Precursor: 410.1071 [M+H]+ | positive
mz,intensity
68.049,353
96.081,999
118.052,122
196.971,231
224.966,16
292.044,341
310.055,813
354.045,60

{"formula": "C18H24BrN3O3", "groups": "amide, aniline nitrogen, carbamate, benzene ring, piperidine, pyrrolidine, aryl bromide", "smiles": "C12CCC(C1)C(C(=O)Nc1ccc(Br)cc1N)N2C(=O)OC(C)(C)C", "instrument": "Orbitrap ID-X, MSn scans merged into one pseudo-MS2", "collision_energy": "NCE 15/20/40/60 merged"}
